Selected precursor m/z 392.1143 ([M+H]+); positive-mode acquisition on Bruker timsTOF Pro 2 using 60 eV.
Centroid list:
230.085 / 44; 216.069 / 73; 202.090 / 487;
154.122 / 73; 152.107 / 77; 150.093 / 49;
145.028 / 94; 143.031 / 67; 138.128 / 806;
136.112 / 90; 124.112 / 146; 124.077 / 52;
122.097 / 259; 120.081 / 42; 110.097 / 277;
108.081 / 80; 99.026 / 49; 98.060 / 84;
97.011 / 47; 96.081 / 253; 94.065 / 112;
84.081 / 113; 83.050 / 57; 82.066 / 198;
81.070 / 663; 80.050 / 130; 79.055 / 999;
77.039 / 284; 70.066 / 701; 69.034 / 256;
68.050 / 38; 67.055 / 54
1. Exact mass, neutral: 391.1065
2. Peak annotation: 138.128 C9H16N+; 81.070 C6H9+; 70.066 C4H8N+
3. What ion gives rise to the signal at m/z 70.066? C4H8N+
4. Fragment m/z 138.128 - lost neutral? C8H5F3O4S
5. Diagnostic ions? 77.039 = phenyl
6. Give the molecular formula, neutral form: C17H20F3NO4S
7. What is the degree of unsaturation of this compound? 7
8. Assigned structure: CC(C)(Oc1ccc(C(F)(F)F)cc1)C(=O)N1CC(C2CS(=O)(=O)C2)C1
